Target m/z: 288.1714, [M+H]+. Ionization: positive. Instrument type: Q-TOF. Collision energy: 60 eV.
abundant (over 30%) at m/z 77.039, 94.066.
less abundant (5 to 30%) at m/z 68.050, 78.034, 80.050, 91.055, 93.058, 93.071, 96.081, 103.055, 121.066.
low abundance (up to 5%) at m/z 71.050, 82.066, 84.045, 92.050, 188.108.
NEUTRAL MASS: 287.1634
PRECURSOR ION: C16H22N3O2+
FRAGMENTS: 96.081 C6H10N+; 94.066 C6H8N+; 77.039 C6H5+
DIAGNOSTIC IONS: 77.039 = phenyl
FORMULA: C16H21N3O2
RDBE: 8
GROUPS: methoxy, tertiary amine, benzene ring, pyrrolidine, imidazole
SMILES: COC1CC(c2ncc[nH]2)N(CCOc2ccccc2)C1
NAME: 2-[(4R)-4-methoxy-1-(2-phenoxyethyl)pyrrolidin-2-yl]-1H-imidazole
